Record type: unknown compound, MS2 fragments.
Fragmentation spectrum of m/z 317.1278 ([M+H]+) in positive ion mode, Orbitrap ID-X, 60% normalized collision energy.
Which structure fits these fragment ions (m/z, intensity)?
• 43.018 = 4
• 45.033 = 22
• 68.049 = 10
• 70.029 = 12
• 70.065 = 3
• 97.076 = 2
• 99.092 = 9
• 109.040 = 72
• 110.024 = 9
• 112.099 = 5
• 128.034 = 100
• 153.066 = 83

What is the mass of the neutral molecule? 316.1205. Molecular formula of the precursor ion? C12H21N4O4S+. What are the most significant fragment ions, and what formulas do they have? 153.066 C7H9N2O2+, 110.024 C5H4NO2+, 109.040 C5H5N2O+, 70.029 C3H4NO+, 68.049 C4H6N+. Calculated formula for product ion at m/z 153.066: C7H9N2O2+. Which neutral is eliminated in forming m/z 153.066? C5H12N2O2S. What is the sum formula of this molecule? C12H20N4O4S. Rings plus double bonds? 5. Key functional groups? amide, tertiary amine, sulfonamide, piperazine. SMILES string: Cc1cc(C(=O)NCCN2CCN(S(C)(=O)=O)CC2)no1.
